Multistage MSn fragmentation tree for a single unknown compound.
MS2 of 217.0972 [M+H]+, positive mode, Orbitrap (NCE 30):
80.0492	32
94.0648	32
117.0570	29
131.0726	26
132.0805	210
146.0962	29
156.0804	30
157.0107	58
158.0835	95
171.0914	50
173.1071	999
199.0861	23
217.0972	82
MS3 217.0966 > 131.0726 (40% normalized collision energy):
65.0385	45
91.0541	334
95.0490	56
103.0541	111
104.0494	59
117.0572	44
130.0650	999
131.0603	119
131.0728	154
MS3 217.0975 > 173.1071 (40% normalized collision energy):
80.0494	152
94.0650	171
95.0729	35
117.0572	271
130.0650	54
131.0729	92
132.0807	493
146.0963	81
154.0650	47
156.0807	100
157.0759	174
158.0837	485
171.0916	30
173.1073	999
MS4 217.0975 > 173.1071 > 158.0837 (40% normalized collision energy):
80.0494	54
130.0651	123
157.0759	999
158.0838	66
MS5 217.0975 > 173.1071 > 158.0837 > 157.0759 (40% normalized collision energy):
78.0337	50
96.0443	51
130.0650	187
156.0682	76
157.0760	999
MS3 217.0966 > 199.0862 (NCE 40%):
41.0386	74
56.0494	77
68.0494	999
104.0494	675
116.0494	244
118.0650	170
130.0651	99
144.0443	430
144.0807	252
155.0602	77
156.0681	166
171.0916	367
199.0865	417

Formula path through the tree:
C12H13N2O2+ -(CO2)-> C11H13N2+ -(CH3)-> C10H10N2+ -(H)-> C10H9N2+
C12H13N2O2+ -(H2O)-> C12H11N2O+
- Identify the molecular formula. C12H12N2O2
- SMILES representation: c1ccc(-n2c(C)cc(C(=O)O)c2C)nc1
